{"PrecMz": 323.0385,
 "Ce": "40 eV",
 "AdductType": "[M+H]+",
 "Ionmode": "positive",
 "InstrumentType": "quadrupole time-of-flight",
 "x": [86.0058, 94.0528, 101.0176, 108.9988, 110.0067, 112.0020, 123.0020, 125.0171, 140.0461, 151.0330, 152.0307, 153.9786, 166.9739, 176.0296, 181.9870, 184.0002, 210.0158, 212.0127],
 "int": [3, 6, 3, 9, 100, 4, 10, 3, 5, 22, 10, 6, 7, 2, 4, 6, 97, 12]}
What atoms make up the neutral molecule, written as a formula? C11H10N6O2S2. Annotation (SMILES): c1(-c2cccs2)nnc(SCCn2cc([N+](=O)[O-])cn2)[nH]1.
